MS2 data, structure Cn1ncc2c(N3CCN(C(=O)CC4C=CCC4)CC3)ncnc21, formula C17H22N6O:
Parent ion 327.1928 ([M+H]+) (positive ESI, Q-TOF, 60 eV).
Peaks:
abundant, over 30%: m/z 67.0543 [C5H7+] 133.0511 [C6H5N4+] 149.0825 162.0779 [C7H8N5+] 176.0935 [C8H10N5+]
less abundant, 5 to 30%: m/z 65.0387 [C5H5+] 70.0650 [C4H8N+] 112.0755 [C6H10NO+] 123.0675 132.0564 135.0666 [C6H7N4+] 150.0789 [C6H8N5+] 174.0780 [C8H8N5+] 202.1089 [C10H12N5+] 217.1198 [C10H13N6+] 219.1359 [C10H15N6+]
Collision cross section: 179.0
